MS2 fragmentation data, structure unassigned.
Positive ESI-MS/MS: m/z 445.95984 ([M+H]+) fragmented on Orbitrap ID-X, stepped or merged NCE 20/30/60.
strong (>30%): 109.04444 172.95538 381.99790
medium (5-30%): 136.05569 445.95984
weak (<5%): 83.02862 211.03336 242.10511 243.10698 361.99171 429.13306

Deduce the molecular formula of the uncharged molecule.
C16H10Cl2FN3O3S2
Which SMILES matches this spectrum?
O=C(Nc1nnc(S(=O)(=O)Cc2ccccc2F)s1)c1ccc(Cl)cc1Cl
